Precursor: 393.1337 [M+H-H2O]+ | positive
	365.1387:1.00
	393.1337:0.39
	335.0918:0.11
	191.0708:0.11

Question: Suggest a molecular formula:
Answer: C23H22O7
Question: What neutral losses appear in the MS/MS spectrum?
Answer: CO (carbon monoxide) to 365.1387
Question: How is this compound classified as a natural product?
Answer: Shikimates and Phenylpropanoids; Isoflavonoids; Rotenoids
Question: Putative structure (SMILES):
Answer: COc1cc2c(cc1OC)C1(O)C(=O)c3ccc4c(c3OC1CO2)C=CC(C)(C)O4
Question: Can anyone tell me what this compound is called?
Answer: Tephrosin
Question: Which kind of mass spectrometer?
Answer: Orbitrap ID-X, MSn scans merged into one pseudo-MS2
Question: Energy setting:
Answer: stepped or merged NCE 20/30/40/60
